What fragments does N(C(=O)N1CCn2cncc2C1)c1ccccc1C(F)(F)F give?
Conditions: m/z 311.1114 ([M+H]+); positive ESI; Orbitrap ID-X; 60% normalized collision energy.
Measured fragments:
{"mz_values": [44.050,54.034,56.050,81.045,99.055,124.087,146.024,168.026], "intensity_values": [171,59,27,999,33,533,26,60], "annotation": ["C2H6N+","C3H4N+","C3H6N+","C4H5N2+","C4H7N2O+","C6H10N3+","","C8H4F2NO+"]}
